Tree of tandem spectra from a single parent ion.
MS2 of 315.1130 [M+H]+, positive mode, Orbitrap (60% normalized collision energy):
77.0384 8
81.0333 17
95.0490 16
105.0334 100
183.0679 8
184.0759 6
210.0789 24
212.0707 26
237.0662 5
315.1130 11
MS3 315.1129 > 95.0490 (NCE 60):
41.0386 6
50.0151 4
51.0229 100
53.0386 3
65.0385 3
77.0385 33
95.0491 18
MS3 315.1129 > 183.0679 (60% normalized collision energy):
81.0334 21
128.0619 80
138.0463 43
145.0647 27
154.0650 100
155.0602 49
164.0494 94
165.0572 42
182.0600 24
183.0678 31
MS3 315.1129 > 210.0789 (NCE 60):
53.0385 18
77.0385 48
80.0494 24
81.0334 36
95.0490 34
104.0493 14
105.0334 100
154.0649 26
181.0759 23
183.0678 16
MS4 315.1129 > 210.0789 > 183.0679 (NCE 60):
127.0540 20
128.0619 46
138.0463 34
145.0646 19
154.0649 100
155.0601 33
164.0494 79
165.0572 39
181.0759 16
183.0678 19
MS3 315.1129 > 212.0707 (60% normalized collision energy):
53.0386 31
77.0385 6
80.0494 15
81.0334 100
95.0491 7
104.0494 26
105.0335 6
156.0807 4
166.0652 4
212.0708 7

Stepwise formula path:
C20H15N2O2+ -(C7H5O)-> C13H10N2O+ -(CHN)-> C12H9NO+
So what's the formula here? C20H14N2O2. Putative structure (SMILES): O=C(Nc1ccc2nc(-c3ccccc3)oc2c1)c1ccccc1.
